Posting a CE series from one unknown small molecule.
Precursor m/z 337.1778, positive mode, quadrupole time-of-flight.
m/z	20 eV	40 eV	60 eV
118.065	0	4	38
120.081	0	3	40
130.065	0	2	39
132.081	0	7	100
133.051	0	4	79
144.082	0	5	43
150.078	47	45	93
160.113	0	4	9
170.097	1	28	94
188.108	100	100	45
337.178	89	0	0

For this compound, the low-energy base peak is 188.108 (C12H14NO+) and the high-energy base peak is 132.081 (C9H10N+).
Question: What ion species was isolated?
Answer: [M+H]+
Question: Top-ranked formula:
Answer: C18H20N6O
Question: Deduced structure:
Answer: CC(Nc1ncnc2c1cnn2C)c1cccc(N2CCCC2=O)c1
